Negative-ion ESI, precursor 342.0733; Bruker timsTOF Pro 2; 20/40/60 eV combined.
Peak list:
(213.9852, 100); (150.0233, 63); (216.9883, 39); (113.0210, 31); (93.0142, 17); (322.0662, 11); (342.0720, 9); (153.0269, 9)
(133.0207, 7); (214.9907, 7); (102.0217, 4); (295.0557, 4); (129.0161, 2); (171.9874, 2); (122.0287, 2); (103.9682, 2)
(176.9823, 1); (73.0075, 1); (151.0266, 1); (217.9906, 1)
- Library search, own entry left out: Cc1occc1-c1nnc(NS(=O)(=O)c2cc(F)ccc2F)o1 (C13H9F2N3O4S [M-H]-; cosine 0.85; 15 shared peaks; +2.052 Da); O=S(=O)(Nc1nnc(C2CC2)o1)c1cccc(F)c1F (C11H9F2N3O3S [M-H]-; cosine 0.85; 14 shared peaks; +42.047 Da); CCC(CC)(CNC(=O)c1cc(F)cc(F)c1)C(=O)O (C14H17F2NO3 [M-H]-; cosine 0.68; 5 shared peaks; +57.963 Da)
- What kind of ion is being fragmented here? [M-H]-
- Which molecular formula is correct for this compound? C14H15F2N3O3S
- What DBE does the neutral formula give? 8
- Enter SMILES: O=S(=O)(Nc1nnc(CC2CCCC2)o1)c1c(F)cccc1F
